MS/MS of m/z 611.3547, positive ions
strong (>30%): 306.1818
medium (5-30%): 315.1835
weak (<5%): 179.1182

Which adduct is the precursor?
[2M+H]+
Neutral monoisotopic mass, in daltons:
305.1739
Formula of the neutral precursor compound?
C16H23N3O3
Major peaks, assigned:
306.1818 C16H24N3O3+
Give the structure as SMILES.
CNC(=O)c1ccc(CN(C)C(=O)C2CC(OC)CN2)cc1
MS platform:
Bruker timsTOF Pro 2
Which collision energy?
20 eV
CCS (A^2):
235.1
